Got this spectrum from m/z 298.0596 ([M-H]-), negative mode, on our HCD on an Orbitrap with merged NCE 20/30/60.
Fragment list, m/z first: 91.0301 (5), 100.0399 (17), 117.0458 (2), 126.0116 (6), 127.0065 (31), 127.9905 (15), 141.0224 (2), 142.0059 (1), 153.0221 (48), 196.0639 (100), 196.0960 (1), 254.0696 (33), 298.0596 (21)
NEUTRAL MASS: 299.0673
NEUTRAL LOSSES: CO2 (carbon dioxide) to 254.0696
FORMULA: C12H14ClN3O4
SMILES: O=C(O)c1cnc(N2CCN(C(=O)CO)CC2)c(Cl)c1
